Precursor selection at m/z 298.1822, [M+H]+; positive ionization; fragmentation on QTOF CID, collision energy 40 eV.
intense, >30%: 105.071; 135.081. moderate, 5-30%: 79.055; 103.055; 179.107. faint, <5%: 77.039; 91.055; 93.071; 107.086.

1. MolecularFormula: C16H24FNO3
2. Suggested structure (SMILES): CCOCc1cc(CN2CC(F)CC2CO)ccc1OC
